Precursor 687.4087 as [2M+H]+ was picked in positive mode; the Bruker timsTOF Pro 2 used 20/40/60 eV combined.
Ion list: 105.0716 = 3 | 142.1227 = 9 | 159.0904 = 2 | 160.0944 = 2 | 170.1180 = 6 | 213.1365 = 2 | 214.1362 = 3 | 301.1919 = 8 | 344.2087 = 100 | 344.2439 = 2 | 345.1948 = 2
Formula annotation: C18H25N5O2. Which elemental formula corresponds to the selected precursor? C36H51N10O4+. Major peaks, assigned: 344.2087 C18H26N5O2+; 170.1180 C9H16NO2+; 142.1227 C8H16NO+. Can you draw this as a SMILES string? Cc1ccc(Cc2nnn(CC(=O)N3CC(C)OC(C)(C)C3)n2)cc1.
